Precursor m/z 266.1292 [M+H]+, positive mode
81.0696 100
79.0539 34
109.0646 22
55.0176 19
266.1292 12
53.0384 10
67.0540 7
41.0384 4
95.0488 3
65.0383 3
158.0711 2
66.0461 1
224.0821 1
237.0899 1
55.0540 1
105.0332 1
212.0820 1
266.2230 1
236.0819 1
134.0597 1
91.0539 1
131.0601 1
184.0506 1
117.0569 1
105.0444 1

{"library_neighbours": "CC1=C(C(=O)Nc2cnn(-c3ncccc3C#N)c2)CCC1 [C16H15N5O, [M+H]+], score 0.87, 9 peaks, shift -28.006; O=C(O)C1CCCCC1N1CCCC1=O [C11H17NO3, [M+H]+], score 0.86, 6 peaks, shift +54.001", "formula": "C16H15N3O", "rdbe": "11", "groups": "benzene ring; indole", "smiles": "c1cc(-c2noc(C3CC3C3CC3)n2)c2cc[nH]c2c1", "instrument": "Orbitrap ID-X", "collision_energy": "merged NCE 15/20/60"}
